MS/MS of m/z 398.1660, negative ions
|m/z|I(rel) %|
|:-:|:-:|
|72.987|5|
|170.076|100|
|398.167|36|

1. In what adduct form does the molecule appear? [M-H]-
2. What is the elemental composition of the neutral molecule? C20H25N5O2S
3. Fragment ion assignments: 170.076 C7H12N3S-
4. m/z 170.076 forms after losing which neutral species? C13H12N2O2
5. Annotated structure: c1(NC(=O)NC2(c3ccc(C#N)cc3)CCOCC2)nnc(CCC(C)C)s1
6. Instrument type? Bruker timsTOF Pro 2
7. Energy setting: stepped 20/40/60 eV
8. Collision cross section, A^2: 207.3
